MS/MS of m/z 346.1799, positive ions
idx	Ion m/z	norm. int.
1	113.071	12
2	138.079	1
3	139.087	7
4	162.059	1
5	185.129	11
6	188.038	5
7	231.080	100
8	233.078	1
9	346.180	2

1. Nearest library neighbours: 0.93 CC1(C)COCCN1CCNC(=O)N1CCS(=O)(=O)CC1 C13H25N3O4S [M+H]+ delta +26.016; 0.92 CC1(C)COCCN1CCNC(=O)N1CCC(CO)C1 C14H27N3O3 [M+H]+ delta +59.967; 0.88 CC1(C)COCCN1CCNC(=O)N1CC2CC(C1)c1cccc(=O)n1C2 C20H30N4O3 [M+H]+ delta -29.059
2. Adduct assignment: [M+H]+
3. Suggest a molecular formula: C15H27N3O4S
4. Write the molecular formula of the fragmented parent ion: C15H28N3O4S+
5. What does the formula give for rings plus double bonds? 4
6. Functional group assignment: sulfone; tertiary amine; urea; morpholine; pyrrolidine
7. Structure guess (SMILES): O=S1(=O)CCC2CN(C(=O)NCCN3CCOCC3(C)C)CC21
8. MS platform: Bruker timsTOF Pro 2
9. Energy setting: 40 eV
10. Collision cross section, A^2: 176.8
